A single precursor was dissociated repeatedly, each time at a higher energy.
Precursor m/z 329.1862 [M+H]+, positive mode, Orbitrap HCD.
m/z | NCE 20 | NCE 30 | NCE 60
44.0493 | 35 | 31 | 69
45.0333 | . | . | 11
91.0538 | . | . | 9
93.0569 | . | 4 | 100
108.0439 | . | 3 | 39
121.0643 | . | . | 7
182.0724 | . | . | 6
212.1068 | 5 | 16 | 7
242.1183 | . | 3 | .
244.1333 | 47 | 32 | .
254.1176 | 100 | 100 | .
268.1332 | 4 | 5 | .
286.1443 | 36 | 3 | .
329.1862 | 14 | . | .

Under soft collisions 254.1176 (C16H16NO2+) leads; under hard collisions 93.0569 (C6H7N+) leads.
- Formula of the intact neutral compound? C19H24N2O3
- 2D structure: COCCc1ccc(Oc2ccc(NC(=O)CC(C)N)cc2)cc1
